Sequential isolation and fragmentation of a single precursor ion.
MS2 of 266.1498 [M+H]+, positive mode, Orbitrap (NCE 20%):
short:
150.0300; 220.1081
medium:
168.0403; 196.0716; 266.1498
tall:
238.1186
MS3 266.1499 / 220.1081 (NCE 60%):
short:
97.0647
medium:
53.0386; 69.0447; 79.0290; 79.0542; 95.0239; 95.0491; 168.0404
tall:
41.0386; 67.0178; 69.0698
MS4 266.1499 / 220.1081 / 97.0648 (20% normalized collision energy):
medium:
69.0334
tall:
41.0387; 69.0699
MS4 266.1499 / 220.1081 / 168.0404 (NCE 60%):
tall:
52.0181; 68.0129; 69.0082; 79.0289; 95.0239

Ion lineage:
C13H20N3O3+, minus C2H6O gives C11H14N3O2+, minus C5H5N3O gives C6H9O+
- Best-fit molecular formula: C13H19N3O3
- Structure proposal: CCOC(=O)c1[nH]nc(NC(=O)C(C)C2CC2)c1C
